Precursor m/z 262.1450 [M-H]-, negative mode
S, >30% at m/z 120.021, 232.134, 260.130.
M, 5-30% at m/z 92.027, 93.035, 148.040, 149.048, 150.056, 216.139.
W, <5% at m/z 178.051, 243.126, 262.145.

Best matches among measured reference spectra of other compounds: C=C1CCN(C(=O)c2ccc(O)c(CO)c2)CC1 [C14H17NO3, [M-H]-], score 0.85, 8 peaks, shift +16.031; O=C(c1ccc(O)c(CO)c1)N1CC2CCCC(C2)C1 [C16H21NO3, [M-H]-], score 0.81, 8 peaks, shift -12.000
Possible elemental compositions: C15H21NO3 (+0.5 ppm), C13H23F2NS (+1.3 ppm), C8H21N7OS (-2.1 ppm), C13H20F3NO (+9.8 ppm); 9 CHNOPSFCl formulas within 10 ppm
Suggest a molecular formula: C15H21NO3
Note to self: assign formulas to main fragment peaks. 232.134 C14H18NO2-, 216.139 C14H18NO-, 150.056 C8H8NO2-, 149.048 C8H7NO2-, 148.040 C8H6NO2-, 120.021 C7H4O2-, 93.035 C6H5O-, 92.027 C6H4O-
Suggested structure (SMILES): CN(C(=O)c1ccc(O)c(CO)c1)C1CCCCC1
Which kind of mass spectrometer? Bruker timsTOF Pro 2
CE: 40 eV
CCS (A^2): 168.7
